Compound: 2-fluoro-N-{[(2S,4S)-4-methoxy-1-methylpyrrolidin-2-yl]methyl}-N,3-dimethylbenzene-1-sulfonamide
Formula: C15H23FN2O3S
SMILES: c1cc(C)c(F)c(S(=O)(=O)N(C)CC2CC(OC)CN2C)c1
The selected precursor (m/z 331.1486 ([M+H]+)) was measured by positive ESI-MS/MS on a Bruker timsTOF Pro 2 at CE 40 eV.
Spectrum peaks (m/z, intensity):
80.0500 3 C5H6N+
81.0577 8 C5H7N+
82.0657 22 C5H8N+
85.0652 4 C5H9O+
94.0657 10
96.0814 42 C6H10N+
97.0770 3 C5H9N2+
100.0767 3 C5H10NO+
113.0841 3 C6H11NO+
114.0923 32 C6H12NO+
128.1077 100 C7H14NO+
173.0075 4 C7H6FO2S+
